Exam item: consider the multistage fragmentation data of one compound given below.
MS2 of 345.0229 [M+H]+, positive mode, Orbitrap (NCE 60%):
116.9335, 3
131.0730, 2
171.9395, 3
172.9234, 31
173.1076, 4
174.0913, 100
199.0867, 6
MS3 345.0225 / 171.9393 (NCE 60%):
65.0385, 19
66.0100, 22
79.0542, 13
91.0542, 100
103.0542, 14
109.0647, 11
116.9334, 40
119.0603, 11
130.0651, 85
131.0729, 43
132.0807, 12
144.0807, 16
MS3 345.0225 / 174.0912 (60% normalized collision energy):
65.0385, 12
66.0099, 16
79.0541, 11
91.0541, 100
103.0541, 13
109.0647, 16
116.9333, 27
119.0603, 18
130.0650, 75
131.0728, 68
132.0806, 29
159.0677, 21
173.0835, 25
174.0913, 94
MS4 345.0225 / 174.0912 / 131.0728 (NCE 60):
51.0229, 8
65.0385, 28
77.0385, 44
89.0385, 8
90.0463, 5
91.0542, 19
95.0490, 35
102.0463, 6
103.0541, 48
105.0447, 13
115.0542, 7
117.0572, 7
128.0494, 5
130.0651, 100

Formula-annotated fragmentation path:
C16H14BrN2O2+, minus C11H11NO gives C5H3BrNO+
What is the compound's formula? C16H13BrN2O2. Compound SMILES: Cc1ccc2nc(C)cc(NC(=O)c3ccc(Br)o3)c2c1. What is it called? 5-bromo-N-(2,6-dimethylquinolin-4-yl)furan-2-carboxamide.
